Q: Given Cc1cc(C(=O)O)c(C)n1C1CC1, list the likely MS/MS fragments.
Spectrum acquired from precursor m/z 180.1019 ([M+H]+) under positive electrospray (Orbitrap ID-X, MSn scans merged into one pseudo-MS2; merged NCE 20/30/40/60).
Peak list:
dominant [above 30% of base peak]: 94.065,136.112
intermediate [5-30%]: 41.039,53.039,79.054,80.049,81.070,95.073,108.081,120.081,121.088,180.102
